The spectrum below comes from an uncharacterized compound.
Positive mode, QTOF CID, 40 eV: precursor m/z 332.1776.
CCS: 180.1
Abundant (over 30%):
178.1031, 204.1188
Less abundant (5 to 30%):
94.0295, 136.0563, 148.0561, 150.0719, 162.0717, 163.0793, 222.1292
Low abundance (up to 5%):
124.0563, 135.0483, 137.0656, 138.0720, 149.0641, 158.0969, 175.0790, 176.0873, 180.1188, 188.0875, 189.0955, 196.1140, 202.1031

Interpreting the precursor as [M+H]+ gives M = 332.1776 - 1.0073, i.e. 331.1703 Da.
Of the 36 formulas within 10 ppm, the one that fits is C18H22FN3O2 (+2.2 ppm, RDBE 9).
Interpreting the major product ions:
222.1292 C13H17FNO+, loss of C5H6N2O
204.1188 C13H15FN+, loss of C5H8N2O2
178.1031 C11H13FN+, loss of C7H10N2O2
163.0793 C10H10FN+, loss of C8H13N2O2
162.0717 C10H9FN+, loss of C8H14N2O2
150.0719 C9H9FN+, loss of C9H14N2O2
136.0563 C8H7FN+, loss of C10H16N2O2
Pieces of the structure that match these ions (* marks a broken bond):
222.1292 *C(C)c1cc(F)ccc1N1CCC(O)CC1
204.1188 *C1CCN(c2ccc(F)cc2C(*)C)CC1
178.1031 *c1cc(F)ccc1N1CCC(*)CC1
136.0563 *NC(C)c1cc(F)ccc1*
Identified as CC(NC(=O)c1ccc[nH]1)c1cc(F)ccc1N1CCC(O)CC1 (molecular formula C18H22FN3O2).
